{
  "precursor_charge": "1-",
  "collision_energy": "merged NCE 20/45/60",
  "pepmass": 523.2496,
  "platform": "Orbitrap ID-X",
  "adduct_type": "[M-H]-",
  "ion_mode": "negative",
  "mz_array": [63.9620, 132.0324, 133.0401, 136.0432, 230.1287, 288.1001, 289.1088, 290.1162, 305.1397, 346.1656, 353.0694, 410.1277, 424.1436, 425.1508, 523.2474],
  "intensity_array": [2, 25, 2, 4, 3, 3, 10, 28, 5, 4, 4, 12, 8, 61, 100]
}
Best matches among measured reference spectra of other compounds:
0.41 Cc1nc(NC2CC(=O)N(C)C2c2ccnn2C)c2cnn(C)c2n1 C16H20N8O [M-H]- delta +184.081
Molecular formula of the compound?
C27H36N6O3S
Product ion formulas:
424.1436 C21H22N5O3S-; 410.1277 C20H20N5O3S-; 136.0432 C4H10NO2S-
Sum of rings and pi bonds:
13
Any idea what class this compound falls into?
Benzene and substituted derivatives / Benzenesulfonamides
What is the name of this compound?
Fedratinib
Resolved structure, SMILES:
Cc1cnc(Nc2ccc(OCCN3CCCC3)cc2)nc1Nc1cccc(S(=O)(=O)NC(C)(C)C)c1
